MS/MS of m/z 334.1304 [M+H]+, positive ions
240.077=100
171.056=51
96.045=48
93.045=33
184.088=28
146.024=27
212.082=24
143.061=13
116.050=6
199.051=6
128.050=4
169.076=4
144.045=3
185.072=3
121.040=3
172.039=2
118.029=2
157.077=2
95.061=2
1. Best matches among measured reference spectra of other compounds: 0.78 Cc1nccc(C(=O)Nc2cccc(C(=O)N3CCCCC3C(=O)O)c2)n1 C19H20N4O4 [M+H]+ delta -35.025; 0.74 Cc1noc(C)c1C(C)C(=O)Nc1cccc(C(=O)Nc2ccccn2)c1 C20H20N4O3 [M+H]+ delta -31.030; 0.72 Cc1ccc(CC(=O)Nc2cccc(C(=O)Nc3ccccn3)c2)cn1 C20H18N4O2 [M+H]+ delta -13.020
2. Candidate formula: C18H15N5O2
3. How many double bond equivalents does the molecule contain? 14
4. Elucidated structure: Cc1nccc(C(=O)Nc2cccc(C(=O)Nc3ccccn3)c2)n1
5. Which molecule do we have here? 2-methyl-N-{3-[(pyridin-2-yl)carbamoyl]phenyl}pyrimidine-4-carboxamide
6. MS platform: Bruker timsTOF Pro 2
7. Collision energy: 40 eV
8. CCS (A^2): 190.3
